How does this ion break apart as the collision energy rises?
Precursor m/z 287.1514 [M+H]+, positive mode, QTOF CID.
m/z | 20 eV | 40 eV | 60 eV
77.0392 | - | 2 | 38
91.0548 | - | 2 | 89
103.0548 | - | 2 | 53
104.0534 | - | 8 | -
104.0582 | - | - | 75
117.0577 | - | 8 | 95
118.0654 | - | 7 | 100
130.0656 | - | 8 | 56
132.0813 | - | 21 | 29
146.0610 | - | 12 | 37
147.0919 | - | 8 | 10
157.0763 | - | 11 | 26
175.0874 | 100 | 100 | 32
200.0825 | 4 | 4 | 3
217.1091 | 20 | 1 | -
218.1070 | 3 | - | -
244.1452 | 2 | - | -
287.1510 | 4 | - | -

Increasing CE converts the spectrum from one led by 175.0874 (C10H11N2O+) to one led by 118.0654 (C8H8N+).
Question: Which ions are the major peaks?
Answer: 217.1091 C11H13N4O+; 175.0874 C10H11N2O+; 157.0763 C10H9N2+; 146.0610 C9H8NO+; 132.0813 C9H10N+; 130.0656 C9H8N+; 118.0654 C8H8N+; 117.0577 C8H7N+
Question: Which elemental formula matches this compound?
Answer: C15H18N4O2
Question: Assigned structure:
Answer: CC(C)c1nc(CNc2ccc3c(c2)C(=O)NCC3)no1
